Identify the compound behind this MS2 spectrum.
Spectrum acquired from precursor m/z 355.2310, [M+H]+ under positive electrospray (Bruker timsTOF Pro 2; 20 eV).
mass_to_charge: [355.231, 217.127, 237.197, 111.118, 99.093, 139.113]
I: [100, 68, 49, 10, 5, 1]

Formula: C18H28F2N4O
Groups: amide, tertiary amine, piperazine, imidazole
Smiles: CC1(C)CCCCC1C(=O)N1CCN(Cc2nccn2C(F)F)CC1
Name: 1-{[1-(difluoromethyl)-1H-imidazol-2-yl]methyl}-4-(2,2-dimethylcyclohexanecarbonyl)piperazine
